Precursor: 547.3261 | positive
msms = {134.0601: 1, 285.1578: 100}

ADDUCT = [2M+Na]+
FORMULA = C15H22N2O2
FRAGMENTS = 285.1578 C15H22N2NaO2+
GROUPS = amide; primary amine; benzene ring; pyrrolidine
SMILES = CC(C)c1cccc(OCC(=O)N2CCC(N)C2)c1
INSTRUMENT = Bruker timsTOF Pro 2
COLLISION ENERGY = 60 eV
CCS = 238.8
